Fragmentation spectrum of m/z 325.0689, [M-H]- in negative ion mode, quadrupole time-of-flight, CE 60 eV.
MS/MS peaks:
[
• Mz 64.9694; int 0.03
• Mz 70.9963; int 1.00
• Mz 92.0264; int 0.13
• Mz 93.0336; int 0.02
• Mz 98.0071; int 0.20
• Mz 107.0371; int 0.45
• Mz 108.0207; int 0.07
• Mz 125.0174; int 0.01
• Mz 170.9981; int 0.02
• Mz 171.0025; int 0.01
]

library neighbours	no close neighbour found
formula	C14H18N2O3S2
fragments	98.0071 C4H4NS-, 92.0264 C6H4O-, 64.9694 HO2S-
smiles	Cc1ncsc1CNS(=O)(=O)c1ccc(OC(C)C)cc1
